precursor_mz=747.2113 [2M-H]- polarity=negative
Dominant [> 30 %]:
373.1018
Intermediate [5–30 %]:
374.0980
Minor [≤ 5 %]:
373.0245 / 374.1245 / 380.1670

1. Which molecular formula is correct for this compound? C19H19FN2O3S
2. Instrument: Bruker timsTOF Pro 2
3. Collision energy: 40 eV
4. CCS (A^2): 253.3
